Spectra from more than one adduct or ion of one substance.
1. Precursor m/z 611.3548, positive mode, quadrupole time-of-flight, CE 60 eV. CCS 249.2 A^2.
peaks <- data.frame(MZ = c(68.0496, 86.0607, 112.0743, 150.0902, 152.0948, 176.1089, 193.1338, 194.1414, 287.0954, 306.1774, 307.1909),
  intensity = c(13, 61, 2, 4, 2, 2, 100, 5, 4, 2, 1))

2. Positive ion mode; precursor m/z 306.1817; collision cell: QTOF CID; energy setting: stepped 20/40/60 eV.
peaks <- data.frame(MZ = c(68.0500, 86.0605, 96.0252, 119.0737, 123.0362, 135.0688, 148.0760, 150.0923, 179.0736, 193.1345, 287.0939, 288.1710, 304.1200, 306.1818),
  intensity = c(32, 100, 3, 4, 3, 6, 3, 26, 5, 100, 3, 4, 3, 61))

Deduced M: 305.1738 from 611.3548 as [2M+H]+; 305.1744 from 306.1817 as [M+H]+.
{"formula": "C16H23N3O3", "fragments": "from the [2M+H]+ precursor, 193.1338 C11H17N2O+; 150.0902 C9H12NO+; 86.0607 C4H8NO+; 68.0496 C4H6N+", "smiles": "COc1cccc(N2CCN(C(=O)C3CC(O)CN3)CC2)c1"}
